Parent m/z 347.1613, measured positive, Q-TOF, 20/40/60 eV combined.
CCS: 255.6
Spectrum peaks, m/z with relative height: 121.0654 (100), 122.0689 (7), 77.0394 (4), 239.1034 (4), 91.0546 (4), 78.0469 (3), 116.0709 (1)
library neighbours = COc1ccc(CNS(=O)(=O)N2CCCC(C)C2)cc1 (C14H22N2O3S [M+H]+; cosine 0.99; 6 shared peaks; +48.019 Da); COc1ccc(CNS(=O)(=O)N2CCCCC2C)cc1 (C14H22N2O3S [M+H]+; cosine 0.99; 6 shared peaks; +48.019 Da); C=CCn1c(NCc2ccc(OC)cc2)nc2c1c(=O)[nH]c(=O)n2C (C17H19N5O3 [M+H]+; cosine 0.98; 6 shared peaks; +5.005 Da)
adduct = [M+H]+
neutral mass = 346.1529
candidate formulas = C13H23ClF4N4 (-2.1 ppm), C18H22N2O5 (+3.3 ppm), C18H22F4O2 (-4.5 ppm); 63 CHNOPSFCl formulas within 10 ppm
formula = C18H22N2O5
smiles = COc1ccc(CN2CC(C(=O)OCC3CCNC3=O)CC2=O)cc1
